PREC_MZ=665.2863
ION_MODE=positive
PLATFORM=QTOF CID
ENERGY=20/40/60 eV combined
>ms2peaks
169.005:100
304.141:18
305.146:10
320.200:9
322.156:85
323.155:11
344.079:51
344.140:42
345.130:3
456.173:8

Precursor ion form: [2M+Na]+. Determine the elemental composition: C19H19N3O2. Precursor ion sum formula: C38H38N6NaO4+. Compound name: N-(4-methoxy-2,5-dimethylphenyl)-1-phenyl-1H-pyrazole-3-carboxamide. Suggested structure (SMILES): c1(-n2ccc(C(=O)Nc3cc(C)c(OC)cc3C)n2)ccccc1.
